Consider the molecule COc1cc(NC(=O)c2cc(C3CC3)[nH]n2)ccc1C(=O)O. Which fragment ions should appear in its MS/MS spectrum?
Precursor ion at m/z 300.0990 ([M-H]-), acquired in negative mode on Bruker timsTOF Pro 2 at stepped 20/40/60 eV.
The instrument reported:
strong (>30%): 107.0382 107.0621 146.0615 240.0781 256.1095 300.0995
medium (5-30%): 122.0610 131.0379 134.0246 183.0923 213.1033
weak (<5%): 65.0156 118.0300 159.0207 199.0378 224.0821
Ion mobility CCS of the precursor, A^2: 175.2
